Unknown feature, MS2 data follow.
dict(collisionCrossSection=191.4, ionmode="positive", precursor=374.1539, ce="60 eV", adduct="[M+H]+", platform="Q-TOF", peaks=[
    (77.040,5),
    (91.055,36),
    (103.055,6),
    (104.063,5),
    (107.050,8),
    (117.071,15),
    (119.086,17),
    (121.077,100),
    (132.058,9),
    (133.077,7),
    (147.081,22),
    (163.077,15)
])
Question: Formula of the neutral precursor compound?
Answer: C19H23N3O3S
Question: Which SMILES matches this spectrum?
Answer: CC1(C)Cc2cc(S(=O)(=O)N3CCC(c4ccncn4)CC3)ccc2O1
